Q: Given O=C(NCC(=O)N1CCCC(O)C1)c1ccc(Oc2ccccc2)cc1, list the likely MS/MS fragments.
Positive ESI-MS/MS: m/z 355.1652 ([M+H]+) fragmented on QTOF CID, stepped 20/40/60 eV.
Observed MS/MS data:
**big peaks (>30%)** 102.092 [C5H12NO+], 141.071 [C11H9+], 197.061 [C13H9O2+]
**mid-size peaks (5-30%)** 84.081 [C5H10N+], 115.055, 254.082 [C15H12NO3+]
**small peaks (<5%)** 168.058 [C12H8O+], 169.065 [C12H9O+]
